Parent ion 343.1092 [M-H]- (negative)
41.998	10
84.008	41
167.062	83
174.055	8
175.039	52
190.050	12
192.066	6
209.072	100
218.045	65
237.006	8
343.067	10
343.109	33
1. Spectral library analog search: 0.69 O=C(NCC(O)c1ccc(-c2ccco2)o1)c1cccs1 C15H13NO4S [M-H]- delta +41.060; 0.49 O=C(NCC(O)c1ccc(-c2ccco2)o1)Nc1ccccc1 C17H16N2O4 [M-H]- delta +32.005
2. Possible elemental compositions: C15H21ClF4O2 (-0.4 ppm), C18H17FN2O4 (-2.2 ppm), C11H14F2N8O3 (+2.3 ppm); 43 CHNOPSFCl formulas within 5 ppm
3. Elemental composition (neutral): C18H17FN2O4
4. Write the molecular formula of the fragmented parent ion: C18H16FN2O4-
5. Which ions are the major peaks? 218.045 C11H8NO4-; 209.072 C13H9N2O-; 175.039 C10H7O3-
6. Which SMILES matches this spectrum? O=C(NCc1ccc(F)cc1)NCC(O)c1ccc(-c2ccco2)o1
7. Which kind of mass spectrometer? Orbitrap ID-X
8. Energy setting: 15% (normalized)
